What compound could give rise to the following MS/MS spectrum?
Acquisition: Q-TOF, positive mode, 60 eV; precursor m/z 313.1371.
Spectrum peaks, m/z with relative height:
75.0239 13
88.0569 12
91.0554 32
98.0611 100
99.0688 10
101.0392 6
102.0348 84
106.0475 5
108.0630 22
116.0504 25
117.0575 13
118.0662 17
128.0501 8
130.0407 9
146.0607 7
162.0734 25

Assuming [M+H]+, what neutral mass results? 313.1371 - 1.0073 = 312.1298 Da.
Taking C15H18F2N2O3 from the 42 candidates at 10 ppm (+4.1 ppm error, RDBE 7).
MS2 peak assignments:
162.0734 C7H10F2NO+, loss of C8H9NO2
118.0662 C5H9FNO+, loss of C10H10FNO2
117.0575 C8H7N+, loss of C7H12F2NO3
116.0504 C5H7FNO+, loss of C10H12FNO2
108.0630 C4H8F2N+, loss of C11H11NO3
102.0348 C4H5FNO+, loss of C11H14FNO2
98.0611 C5H8NO+, loss of C10H11F2NO2
The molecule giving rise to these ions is COCCN(CC(F)F)C(=O)C(C)Oc1cccc(C#N)c1 (C15H18F2N2O3).
